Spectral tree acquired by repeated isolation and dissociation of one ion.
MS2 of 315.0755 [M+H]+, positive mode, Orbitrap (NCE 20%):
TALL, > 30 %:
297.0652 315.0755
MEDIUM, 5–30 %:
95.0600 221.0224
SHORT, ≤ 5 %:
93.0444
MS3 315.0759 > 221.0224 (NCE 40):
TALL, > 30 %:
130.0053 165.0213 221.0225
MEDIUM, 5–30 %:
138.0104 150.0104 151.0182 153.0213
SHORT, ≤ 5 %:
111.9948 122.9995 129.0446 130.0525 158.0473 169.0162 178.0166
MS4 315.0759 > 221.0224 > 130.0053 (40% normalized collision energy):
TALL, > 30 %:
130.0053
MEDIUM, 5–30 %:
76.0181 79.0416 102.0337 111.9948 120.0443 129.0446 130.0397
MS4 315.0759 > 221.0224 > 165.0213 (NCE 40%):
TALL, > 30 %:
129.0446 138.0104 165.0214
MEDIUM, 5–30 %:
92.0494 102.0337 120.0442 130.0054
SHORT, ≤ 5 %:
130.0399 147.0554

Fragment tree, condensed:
C14H12ClN6O+ -(C5H6N2)-> C9H6ClN4O+ -(CN2O)-> C8H6ClN2+
1. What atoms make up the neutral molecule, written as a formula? C14H11ClN6O
2. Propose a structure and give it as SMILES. Cc1nccc(C(=O)Nc2ccn(-c3ncccc3Cl)n2)n1
